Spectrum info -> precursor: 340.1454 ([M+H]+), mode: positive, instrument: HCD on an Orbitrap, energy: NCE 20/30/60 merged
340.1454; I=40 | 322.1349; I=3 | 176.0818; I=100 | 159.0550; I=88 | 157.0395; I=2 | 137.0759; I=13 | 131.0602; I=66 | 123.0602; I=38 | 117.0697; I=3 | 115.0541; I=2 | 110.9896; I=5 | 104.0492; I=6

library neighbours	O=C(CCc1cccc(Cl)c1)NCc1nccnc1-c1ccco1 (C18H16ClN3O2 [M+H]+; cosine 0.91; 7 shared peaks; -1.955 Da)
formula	C19H18FN3O2
precursor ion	C19H19FN3O2+
groups	amide, benzene ring, furan, aryl fluoride
smiles	Cc1cc(CCC(=O)NCc2nccnc2-c2ccoc2)ccc1F
